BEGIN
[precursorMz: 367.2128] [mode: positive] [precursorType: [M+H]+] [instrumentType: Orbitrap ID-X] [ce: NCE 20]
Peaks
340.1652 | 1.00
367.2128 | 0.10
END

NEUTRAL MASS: 366.2056
CANDIDATE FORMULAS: C21H26N4O2 (-0.1 ppm), C14H26N10S (-2.0 ppm), C16H27ClN8 (+2.2 ppm); 20 CHNOPSFCl formulas within 5 ppm
FORMULA: C21H26N4O2
RDBE: 11
